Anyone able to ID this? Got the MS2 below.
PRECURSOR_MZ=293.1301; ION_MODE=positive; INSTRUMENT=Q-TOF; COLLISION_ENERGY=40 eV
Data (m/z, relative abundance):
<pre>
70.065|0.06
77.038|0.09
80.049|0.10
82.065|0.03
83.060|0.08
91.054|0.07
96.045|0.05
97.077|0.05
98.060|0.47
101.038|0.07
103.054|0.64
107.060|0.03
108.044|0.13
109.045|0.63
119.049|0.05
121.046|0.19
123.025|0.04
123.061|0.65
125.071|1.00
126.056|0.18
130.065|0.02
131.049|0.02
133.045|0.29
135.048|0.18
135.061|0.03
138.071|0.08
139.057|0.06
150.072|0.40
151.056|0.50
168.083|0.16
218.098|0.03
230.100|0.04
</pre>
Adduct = [M+H]+
Formula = C15H17FN2O3
Groups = amide; lactam; benzene ring; aryl fluoride
Smiles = O=C1CC(C(=O)NC2(c3ccccc3F)COC2)CCN1
Name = N-[3-(2-fluorophenyl)oxetan-3-yl]-2-oxopiperidine-4-carboxamide
